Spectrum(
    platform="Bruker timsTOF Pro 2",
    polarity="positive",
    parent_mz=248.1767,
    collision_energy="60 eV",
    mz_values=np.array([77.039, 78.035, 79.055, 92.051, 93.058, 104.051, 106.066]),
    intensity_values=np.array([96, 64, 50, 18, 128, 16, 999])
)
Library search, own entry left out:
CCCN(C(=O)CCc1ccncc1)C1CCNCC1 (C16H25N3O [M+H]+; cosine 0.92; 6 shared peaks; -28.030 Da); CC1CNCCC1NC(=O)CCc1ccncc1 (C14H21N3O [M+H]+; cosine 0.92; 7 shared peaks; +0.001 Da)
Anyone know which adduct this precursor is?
[M+H]+
Possible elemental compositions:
C13H26ClNO (-3.5 ppm), C14H21N3O (+3.9 ppm), C11H25N3OS (-9.7 ppm); 5 CHNOPSFCl formulas within 10 ppm
Which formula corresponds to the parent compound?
C14H21N3O
Which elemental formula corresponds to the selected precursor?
C14H22N3O+
Annotate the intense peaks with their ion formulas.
106.066 C7H8N+; 93.058 C6H7N+; 77.039 C6H5+
What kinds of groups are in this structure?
amide, secondary amine, pyridine, piperidine
Proposed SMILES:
CC1(NC(=O)CCc2ccncc2)CCNCC1
What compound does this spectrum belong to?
N-(4-methylpiperidin-4-yl)-3-(pyridin-4-yl)propanamide
